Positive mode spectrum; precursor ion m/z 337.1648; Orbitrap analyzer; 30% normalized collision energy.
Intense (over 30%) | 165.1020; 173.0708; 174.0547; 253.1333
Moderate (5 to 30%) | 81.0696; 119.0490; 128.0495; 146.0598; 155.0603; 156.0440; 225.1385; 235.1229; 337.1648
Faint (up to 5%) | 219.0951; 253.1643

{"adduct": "[M+H]+", "neutral_mass": "336.1586", "precursor_ion": "C19H21N4O2+", "fragments": "253.1333 C16H17N2O+; 173.0708 C10H9N2O+; 165.1020 C9H13N2O+", "formula": "C19H20N4O2", "smiles": "Cc1noc(C2(NC(=O)c3ccc4ccccc4n3)CCCCC2)n1", "name": "N-[1-(3-methyl-1,2,4-oxadiazol-5-yl)cyclohexyl]quinoline-2-carboxamide"}
